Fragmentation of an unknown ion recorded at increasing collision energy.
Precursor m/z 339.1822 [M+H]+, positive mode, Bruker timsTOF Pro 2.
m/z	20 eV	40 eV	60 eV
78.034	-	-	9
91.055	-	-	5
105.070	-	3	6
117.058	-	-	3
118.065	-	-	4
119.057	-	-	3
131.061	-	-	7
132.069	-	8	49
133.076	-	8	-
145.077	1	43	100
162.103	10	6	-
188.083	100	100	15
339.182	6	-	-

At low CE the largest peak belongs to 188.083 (C10H10N3O+); by high CE, 145.077 (C9H9N2+) is largest.
Fragments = 188.083 C10H10N3O+, 162.103 C9H12N3+, 145.077 C9H9N2+, 132.069 C8H8N2+
Formula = C19H22N4O2
Smiles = COCc1ccccc1CNC(=O)NCCc1cn2ccccc2n1
